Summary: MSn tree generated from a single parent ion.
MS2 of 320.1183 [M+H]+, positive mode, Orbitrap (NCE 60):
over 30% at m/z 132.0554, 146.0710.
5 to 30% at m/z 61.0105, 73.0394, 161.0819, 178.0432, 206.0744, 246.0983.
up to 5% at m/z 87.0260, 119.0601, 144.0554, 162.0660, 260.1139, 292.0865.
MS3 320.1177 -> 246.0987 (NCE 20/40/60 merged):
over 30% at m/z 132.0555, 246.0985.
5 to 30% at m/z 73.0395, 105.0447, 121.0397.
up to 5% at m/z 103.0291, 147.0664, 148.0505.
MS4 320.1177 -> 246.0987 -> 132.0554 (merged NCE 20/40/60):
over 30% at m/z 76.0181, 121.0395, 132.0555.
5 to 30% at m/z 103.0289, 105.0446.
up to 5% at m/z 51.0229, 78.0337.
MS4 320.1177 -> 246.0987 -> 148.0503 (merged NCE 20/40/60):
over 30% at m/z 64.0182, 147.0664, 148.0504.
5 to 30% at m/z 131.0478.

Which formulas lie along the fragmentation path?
C14H18N5O2S+ -(C3H6S)-> C11H12N5O2+ -(C4H6N2O2)-> C7H6N3+
C14H18N5O2S+ -(C3H6S)-> C11H12N5O2+ -(C4H6N2O)-> C7H6N3O+
- From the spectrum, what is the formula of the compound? C14H17N5O2S
- Give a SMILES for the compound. CC(=O)NCc1nc(-c2ccc(N3CCSCC3)nc2)no1
- Proper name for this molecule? N-({3-[6-(THIOMORPHOLIN-4-YL)PYRIDIN-3-YL]-1,2,4-OXADIAZOL-5-YL}METHYL)ACETAMIDE
